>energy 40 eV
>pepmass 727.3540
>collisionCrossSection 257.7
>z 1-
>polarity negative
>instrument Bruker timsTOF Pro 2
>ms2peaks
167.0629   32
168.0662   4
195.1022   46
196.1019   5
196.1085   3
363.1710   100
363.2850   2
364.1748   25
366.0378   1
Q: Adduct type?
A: [2M-H]-
Q: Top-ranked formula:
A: C19H25FN2O4
Q: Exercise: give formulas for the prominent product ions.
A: 195.1022 C11H15O3-; 167.0629 C8H8FN2O-
Q: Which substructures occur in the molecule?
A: carboxylic acid; amide; benzene ring; aryl fluoride
Q: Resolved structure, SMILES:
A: CC(=O)Nc1ccc(F)c(NC(=O)C(C)(CC(=O)O)C2CCCCC2)c1
